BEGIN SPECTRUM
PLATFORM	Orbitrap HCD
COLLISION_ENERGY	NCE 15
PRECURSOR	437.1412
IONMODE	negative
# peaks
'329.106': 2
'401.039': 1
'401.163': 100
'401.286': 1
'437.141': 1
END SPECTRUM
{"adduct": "[M+Cl]-", "formula": "C20H23FN4O4", "smiles": "COCCCn1c(C(=O)Nc2ccc(C)c(F)c2)cc2c(=O)n(C)c(=O)n(C)c21"}
